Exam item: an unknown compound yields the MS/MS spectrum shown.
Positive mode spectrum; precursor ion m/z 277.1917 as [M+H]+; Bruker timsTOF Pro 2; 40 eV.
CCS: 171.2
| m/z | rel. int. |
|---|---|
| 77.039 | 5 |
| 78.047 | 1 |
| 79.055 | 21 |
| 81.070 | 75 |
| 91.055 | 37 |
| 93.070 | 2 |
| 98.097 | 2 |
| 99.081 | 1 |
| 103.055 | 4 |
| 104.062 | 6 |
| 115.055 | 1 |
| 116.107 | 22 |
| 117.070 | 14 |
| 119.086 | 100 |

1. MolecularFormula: C16H24N2O2
2. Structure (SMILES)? CCc1ccc(CNC(=O)NC2CCC(CO)C2)cc1
3. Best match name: 1-[(4-ethylphenyl)methyl]-3-[(1S,3R)-3-(hydroxymethyl)cyclopentyl]urea
